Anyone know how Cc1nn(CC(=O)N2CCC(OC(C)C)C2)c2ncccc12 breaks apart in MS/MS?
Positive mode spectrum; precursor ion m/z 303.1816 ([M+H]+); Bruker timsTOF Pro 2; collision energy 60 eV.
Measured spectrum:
faint [below 5%]: 70.065 [C4H8N+], 82.065 [C5H8N+], 91.041 [C6H5N+], 100.076 [C5H10NO+]. moderate [5-30%]: 65.039 [C5H5+], 78.034 [C5H4N+], 91.054, 102.034 [C7H4N+], 105.045, 129.045 [C8H5N2+]. intense [above 30% of base peak]: 92.050 [C6H6N+], 117.058 [C8H7N+], 118.054, 119.061, 146.072 [C8H8N3+].
